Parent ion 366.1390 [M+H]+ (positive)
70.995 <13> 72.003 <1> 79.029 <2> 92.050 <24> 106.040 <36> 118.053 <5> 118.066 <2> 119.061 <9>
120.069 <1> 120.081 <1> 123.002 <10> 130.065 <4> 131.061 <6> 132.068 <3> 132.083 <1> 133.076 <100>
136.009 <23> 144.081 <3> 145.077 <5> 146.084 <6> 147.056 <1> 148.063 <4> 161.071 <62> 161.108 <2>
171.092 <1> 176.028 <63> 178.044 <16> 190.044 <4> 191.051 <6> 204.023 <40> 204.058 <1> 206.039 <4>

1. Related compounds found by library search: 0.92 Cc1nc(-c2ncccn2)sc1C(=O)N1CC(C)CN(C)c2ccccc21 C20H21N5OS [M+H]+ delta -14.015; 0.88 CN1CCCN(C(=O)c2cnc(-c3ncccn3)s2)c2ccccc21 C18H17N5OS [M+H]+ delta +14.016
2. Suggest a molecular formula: C19H19N5OS
3. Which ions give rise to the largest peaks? 204.023 C9H6N3OS+, 178.044 C8H8N3S+, 176.028 C8H6N3S+, 161.071 C9H9N2O+, 136.009 C6H4N2S+, 133.076 C8H9N2+, 123.002 C5H3N2S+, 92.050 C6H6N+
4. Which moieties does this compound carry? amide, aniline nitrogen, benzene ring, thiazole, pyrimidine
5. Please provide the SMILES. Cc1nc(-c2ncccn2)sc1C(=O)N1CCCN(C)c2ccccc21
6. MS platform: Bruker timsTOF Pro 2
7. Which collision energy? 60 eV
8. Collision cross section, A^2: 182.3
